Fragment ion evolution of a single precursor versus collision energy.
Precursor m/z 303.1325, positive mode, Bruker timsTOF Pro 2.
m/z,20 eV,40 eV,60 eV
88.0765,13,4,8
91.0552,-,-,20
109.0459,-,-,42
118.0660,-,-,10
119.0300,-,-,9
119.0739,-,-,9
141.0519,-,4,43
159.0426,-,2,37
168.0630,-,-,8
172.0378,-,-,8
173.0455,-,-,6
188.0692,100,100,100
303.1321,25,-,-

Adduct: [M+H]+
Fragments: 188.0692 C9H9F3N+, 159.0426 C8H6F3+, 88.0765 C4H10NO+
Formula: C14H17F3N2O2
Smiles: Cc1ccc(NCC(=O)N2CCOCC2)cc1C(F)(F)F
